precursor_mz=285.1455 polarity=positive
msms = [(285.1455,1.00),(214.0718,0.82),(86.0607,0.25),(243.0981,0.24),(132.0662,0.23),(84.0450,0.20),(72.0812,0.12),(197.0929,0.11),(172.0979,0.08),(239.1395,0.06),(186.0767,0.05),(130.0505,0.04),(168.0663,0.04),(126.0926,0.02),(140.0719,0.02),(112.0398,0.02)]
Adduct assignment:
[M+H]+
Theoretical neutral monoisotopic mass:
284.1372
So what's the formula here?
C13H20N2O5
Contained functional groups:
carboxylic acid, amide, lactam, morpholine
Candidate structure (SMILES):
CC(C)N1CC(C(=O)N2CCOCC2C(=O)O)CC1=O
Name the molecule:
4-[5-oxo-1-(propan-2-yl)pyrrolidine-3-carbonyl]morpholine-3-carboxylic acid
Instrument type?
Bruker timsTOF Pro 2
Collision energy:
20/40/60 eV combined
Collision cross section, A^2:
163.0
